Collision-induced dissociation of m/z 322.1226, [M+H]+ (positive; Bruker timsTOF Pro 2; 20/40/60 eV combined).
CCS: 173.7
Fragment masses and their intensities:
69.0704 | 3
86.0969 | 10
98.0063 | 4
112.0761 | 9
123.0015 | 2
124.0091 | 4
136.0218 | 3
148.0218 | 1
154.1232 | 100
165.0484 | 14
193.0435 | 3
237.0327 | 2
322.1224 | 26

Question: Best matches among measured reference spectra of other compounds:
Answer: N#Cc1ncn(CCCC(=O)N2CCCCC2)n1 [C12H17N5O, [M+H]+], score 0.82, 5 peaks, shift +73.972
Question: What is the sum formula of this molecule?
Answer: C15H19N3O3S
Question: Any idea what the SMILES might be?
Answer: O=C(CCCn1c(-c2cccs2)noc1=O)N1CCCCC1
